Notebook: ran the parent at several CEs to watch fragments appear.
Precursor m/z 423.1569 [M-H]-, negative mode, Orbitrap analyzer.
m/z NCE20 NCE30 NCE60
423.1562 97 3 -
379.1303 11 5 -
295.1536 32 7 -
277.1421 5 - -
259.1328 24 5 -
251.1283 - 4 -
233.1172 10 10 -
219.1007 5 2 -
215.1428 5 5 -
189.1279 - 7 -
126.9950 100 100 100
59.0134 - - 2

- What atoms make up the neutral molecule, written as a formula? C22H29ClO6
- Into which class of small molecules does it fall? Lipids and lipid-like molecules > Fatty Acyls > Eicosanoids
- Name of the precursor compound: cloprostenol
- Structural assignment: O=C(O)CCCC=CCC1C(O)CC(O)C1C=CC(O)COc1cccc(Cl)c1
